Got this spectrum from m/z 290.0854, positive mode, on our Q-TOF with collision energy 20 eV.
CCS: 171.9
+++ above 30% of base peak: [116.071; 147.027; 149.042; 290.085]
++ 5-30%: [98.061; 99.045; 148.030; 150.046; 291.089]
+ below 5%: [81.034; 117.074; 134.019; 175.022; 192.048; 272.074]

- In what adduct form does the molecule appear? [M+H]+
- Formula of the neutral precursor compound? C15H15NO3S
- What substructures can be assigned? carboxylic acid, amide, benzene ring, thiophene
- Give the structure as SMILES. C(C(=O)NC1CC(C(=O)O)C1)c1csc2ccccc12
